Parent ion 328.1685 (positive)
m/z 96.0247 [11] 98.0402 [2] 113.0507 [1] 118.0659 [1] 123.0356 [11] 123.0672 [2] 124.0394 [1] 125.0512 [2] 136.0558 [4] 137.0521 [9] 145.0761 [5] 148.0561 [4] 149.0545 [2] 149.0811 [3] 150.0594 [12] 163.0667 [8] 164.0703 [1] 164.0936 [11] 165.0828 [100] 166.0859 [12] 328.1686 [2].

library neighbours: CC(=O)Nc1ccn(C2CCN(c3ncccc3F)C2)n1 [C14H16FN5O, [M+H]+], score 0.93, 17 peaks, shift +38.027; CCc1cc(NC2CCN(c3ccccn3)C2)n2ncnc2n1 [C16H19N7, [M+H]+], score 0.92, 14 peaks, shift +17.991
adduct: [M+H]+
candidate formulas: C14H27ClFNO4 (-0.1 ppm), C16H18FN7 (+1.4 ppm), C13H19F2N7O (-2.1 ppm); 36 CHNOPSFCl formulas within 10 ppm
formula: C16H18FN7
smiles: CCc1cc(NC2CCN(c3ncccc3F)C2)n2ncnc2n1
instrument: Bruker timsTOF Pro 2
collision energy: 40 eV
ccs: 176.0
